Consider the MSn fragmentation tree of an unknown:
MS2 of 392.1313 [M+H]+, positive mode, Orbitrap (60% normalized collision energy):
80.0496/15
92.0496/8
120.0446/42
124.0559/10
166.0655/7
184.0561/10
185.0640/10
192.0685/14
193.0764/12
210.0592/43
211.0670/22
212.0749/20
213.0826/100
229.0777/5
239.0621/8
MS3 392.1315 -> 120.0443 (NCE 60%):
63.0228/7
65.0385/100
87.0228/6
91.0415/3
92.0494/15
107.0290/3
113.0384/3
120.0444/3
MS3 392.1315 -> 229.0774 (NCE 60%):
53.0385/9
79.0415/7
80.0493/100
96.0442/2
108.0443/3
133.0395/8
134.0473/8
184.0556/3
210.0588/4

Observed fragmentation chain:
C21H16F2N5O+ -(C14H10F2N4)-> C7H6NO+
1. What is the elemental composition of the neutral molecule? C21H15F2N5O
2. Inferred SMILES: Cc1c(F)cccc1NC(=O)c1nnn(-c2ccccc2F)c1-c1ccncc1
